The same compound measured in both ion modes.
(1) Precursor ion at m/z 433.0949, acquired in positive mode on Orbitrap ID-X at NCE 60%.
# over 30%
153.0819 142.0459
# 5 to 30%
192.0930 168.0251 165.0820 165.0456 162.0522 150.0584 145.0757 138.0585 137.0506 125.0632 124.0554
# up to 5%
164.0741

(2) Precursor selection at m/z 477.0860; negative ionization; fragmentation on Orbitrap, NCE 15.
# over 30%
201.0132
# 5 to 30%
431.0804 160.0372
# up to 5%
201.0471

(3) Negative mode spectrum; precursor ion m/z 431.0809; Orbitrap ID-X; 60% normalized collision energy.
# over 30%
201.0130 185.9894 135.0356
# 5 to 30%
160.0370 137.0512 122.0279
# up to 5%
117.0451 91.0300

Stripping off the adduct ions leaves 432.0876 from 433.0949 as [M+H]+, 432.0878 from 477.0860 as [M+HCOO]-, 432.0882 from 431.0809 as [M-H]-.
- what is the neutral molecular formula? C17H16F4N4O3S
- MS2 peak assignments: from the [M+HCOO]- precursor, 431.0804 C17H15F4N4O3S-
- Top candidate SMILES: CN1c2ccc(F)cc2N(CCNC(=O)Nc2ccccc2C(F)(F)F)S1(=O)=O
